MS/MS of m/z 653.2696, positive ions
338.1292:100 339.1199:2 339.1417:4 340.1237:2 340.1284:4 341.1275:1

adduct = [2M+Na]+
formula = C17H21N3OS
instrument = Bruker timsTOF Pro 2
collision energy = 20 eV
